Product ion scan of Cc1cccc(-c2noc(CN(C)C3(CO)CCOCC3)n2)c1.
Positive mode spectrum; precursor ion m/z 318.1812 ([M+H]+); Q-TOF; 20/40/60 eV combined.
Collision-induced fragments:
318.182/6 <C17H24N3O3+>
204.114/49 <C11H14N3O+>
161.072/25 <C9H9N2O+>
158.118/100 <C8H16NO2+>
145.077/3 <C9H9N2+>
133.077/19 <C8H9N2+>
115.076/6 <C6H11O2+>
114.092/4 <C6H12NO+>
97.065/18 <C6H9O+>
91.055/10 <C7H7+>
Collision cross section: 181.7
